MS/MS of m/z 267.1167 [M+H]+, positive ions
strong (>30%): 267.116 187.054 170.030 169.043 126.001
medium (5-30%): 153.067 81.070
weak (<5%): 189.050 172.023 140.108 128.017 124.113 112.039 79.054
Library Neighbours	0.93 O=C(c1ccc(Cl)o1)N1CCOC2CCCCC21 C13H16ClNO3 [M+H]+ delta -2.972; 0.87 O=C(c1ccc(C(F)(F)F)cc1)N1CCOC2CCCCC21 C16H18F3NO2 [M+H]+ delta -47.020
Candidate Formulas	C13H18N2O2S (+2.0 ppm), C12H23ClO2S (-4.9 ppm), C14H19O3P (+8.4 ppm); 20 CHNOPSFCl formulas within 10 ppm
Formula	C13H18N2O2S
Fragments	187.054 C7H11N2O2S+, 169.043 C7H9N2OS+, 126.001 C5H4NOS+
Rdbe	6
Smiles	Cc1nscc1C(=O)N1CCOCC12CCCC2
Name	6-(3-methyl-1,2-thiazole-4-carbonyl)-9-oxa-6-azaspiro[4.5]decane
Instrument	Bruker timsTOF Pro 2
Collision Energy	20 eV
Ccs	157.7
